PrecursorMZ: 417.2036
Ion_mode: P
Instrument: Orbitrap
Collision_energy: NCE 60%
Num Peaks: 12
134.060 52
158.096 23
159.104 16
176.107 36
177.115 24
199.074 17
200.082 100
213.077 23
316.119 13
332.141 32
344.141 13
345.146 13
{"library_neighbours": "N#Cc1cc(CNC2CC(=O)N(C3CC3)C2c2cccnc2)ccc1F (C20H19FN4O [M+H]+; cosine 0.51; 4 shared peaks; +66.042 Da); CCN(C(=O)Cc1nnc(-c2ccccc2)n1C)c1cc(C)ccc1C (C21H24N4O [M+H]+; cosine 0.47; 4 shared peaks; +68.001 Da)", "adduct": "[M+H]+", "neutral_mass": "416.1961", "formula": "C23H24N6O2", "fragments": "213.077 C11H9N4O+; 177.115 C11H15NO+; 176.107 C11H14NO+; 158.096 C11H12N+; 134.060 C8H8NO+", "class": "Organoheterocyclic compounds > Piperidines > Phenylpiperidines", "name": "XMD16-5", "smiles": "C1CN(c2ccc(Nc3ncc4c(n3)N(C)c3ccccc3C(=O)N4)cc2)CCC1O"}
